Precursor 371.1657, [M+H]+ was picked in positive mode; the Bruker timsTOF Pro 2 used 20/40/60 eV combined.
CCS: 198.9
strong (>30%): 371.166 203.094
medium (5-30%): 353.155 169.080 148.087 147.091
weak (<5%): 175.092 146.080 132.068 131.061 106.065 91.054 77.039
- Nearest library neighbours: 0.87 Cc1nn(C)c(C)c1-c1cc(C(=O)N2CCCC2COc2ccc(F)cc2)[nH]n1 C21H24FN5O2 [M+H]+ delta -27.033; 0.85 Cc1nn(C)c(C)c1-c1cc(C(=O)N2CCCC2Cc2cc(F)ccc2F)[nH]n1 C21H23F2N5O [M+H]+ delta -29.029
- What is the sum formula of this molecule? C18H22N6OS
- Major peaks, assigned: 353.155 C18H21N6S+; 203.094 C10H11N4O+; 169.080 C8H13N2S+
- Give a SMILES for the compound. Cc1nn(C)c(C)c1-c1cc(C(=O)Nc2nc3c(s2)CCCCC3)[nH]n1
